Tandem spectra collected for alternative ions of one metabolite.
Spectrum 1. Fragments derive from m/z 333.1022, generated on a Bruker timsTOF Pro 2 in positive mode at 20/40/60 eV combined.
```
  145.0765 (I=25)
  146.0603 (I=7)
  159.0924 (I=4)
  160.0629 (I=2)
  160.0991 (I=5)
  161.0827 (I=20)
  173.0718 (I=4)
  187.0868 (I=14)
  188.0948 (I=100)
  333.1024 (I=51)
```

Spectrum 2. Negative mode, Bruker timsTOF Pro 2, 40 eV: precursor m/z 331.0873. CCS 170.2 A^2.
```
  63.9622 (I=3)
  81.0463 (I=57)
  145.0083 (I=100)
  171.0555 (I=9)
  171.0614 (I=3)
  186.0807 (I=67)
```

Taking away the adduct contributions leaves 332.0949 from 333.1022 as [M+H]+; 332.0946 from 331.0873 as [M-H]-.
Q: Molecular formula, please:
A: C15H16N4O3S
Q: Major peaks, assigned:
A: from the [M-H]- precursor, 186.0807 C11H10N2O-; 145.0083 C4H5N2O2S-; 81.0463 C4H5N2-; 63.9622 O2S-
Q: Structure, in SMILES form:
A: CCc1cc(=O)c2cc(NS(=O)(=O)c3cn(C)cn3)ccc2[nH]1
